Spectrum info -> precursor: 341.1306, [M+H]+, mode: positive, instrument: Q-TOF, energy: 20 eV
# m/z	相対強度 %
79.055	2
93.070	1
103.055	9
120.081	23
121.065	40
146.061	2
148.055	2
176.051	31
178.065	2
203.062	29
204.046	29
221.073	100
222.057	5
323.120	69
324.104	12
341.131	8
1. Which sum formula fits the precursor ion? C19H18FN2O3+
2. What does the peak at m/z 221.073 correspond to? C11H10FN2O2+
3. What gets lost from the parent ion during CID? H3N (ammonia) to 324.104, H2O (water) to 323.120
4. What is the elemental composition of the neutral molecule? C19H17FN2O3
5. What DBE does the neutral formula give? 12
6. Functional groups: amide; alcohol; benzene ring; aryl fluoride
7. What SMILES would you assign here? O=C(Cc1coc(-c2ccc(F)cc2)n1)NC(CO)c1ccccc1
8. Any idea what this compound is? 2-[2-(4-fluorophenyl)-1,3-oxazol-4-yl]-N-(2-hydroxy-1-phenylethyl)acetamide
